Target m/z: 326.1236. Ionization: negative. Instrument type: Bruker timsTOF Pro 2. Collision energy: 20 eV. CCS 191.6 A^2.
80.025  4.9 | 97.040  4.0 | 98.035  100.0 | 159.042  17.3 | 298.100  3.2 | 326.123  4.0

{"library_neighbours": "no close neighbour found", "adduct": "[M-H]-", "formula": "C14H16F3N5O", "fragments": "159.042 C8H6F3-", "rdbe": "8", "smiles": "CC(C)(Cc1ccc(C(F)(F)F)cc1)NC(=O)Cn1cnnn1"}
